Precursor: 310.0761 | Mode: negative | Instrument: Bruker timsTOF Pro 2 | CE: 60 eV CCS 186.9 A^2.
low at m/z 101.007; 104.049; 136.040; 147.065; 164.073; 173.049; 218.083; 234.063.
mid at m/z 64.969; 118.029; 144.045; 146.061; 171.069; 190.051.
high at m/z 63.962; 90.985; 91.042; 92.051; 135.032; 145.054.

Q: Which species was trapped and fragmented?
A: [M-H]-
Q: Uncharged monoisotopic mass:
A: 311.0827
Q: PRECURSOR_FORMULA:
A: C14H16NO5S-
Q: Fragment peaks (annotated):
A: 145.054 C9H7NO-, 144.045 C9H6NO-, 135.032 C7H5NO2-, 118.029 C7H4NO-, 92.051 C6H6N-, 91.042 C6H5N-, 90.985 C2H3O2S-, 63.962 O2S-
Q: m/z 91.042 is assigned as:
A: C6H5N-
Q: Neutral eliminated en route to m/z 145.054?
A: C5H9O4S
Q: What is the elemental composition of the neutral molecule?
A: C14H17NO5S
Q: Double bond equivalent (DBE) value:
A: 7
Q: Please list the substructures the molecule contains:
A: ester, amide, benzene ring
Q: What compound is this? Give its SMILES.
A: CCOC(=O)c1ccc(NC(=O)C2CCS(=O)(=O)C2)cc1
Q: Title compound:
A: ethyl 4-(1,1-dioxo-1lambda6-thiolane-3-amido)benzoate
